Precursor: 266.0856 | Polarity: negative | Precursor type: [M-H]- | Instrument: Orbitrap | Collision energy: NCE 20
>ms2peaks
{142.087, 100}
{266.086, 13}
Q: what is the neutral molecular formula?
C13H17NO3S
Fragment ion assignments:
142.087 C7H12NO2-
Please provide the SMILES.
O=C(O)CC1CCN(C(=O)Cc2cccs2)CC1
